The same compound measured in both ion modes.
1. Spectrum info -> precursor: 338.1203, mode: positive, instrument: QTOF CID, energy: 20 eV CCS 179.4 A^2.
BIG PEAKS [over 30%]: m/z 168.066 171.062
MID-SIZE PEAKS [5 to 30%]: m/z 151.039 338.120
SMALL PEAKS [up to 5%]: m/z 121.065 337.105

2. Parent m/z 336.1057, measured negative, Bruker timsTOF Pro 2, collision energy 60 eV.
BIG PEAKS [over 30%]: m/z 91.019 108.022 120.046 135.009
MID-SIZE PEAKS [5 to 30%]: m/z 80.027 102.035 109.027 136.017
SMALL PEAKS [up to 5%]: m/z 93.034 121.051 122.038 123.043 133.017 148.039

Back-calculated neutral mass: 337.1130 from 338.1203 as [M+H]+, 337.1130 from 336.1057 as [M-H]-.
{"formula": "C17H17F2NO4", "fragments": "from the [M-H]- precursor, 135.009 C7H3O3-; 120.046 C7H6NO-; 102.035 C7H4N-; 91.019 C6H3O-; 80.027 C5H4O-", "smiles": "COc1ccc(C(=O)NC(C)c2ccc(OC(F)F)cc2)c(O)c1"}
